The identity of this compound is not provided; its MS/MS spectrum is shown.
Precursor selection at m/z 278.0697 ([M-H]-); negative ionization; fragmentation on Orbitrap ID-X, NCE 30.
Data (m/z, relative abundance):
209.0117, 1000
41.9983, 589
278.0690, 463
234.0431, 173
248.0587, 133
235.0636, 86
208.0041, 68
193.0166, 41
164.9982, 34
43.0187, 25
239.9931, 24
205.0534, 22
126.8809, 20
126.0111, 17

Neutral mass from [M-H]-: 278.0697 + 1.0073 = 279.0770 Da.
Only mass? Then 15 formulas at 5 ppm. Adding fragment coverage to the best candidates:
C12H14N3O3P -1.1 ppm, 98%
C13H14ClN3O2 -1.7 ppm, 98%
C10H17NO6S -2.4 ppm, 96%
Peak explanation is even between C13H14ClN3O2 and C12H14N3O3P. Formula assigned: C13H14ClN3O2 (-1.7 ppm, RDBE 8).
What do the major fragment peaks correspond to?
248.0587 C12H11ClN3O-, loss of formaldehyde (CH2O)
235.0636 C12H12ClN2O-, loss of isocyanic acid (CHNO)
234.0431 C11H9ClN3O-, loss of C2H4O
193.0166 C9H6ClN2O-, loss of C4H7NO
164.9982 C8H4ClNO-, loss of C5H9N2O
41.9983 CNO-, loss of C12H13ClN2O; cyanate
Cleaved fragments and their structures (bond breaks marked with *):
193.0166 *C1=NC(=O)N(c2ccc(Cl)cc2)C1
164.9982 *CN(C(*)=O)c1ccc(Cl)cc1
Spectrum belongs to Imepitoin (C13H14ClN3O2); structure given as O=C1N=C(N2CCOCC2)CN1c1ccc(Cl)cc1.
